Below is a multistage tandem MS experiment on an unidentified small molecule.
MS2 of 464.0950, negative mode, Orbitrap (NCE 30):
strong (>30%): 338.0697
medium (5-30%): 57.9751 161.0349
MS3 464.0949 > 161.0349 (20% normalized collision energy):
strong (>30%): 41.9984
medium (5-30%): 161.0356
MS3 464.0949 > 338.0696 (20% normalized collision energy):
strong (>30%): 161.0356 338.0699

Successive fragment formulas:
C23H19ClN5O2S- -(C15H14ClN3S)-> C8H5N2O2-
C23H19ClN5O2S- -(C5H6N2S)-> C18H13ClN3O2-
Q: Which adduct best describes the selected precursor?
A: [M-H]-
Q: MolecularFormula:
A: C23H20ClN5O2S
Q: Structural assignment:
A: O=C(NCCc1c[nH]c2ccc(Cl)cc12)c1cccc(NC(=O)c2nnc(C3CC3)s2)c1
Q: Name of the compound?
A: N-(3-{[2-(5-CHLORO-1H-INDOL-3-YL)ETHYL]CARBAMOYL}PHENYL)-5-CYCLOPROPYL-1,3,4-THIADIAZOLE-2-CARBOXAMIDE
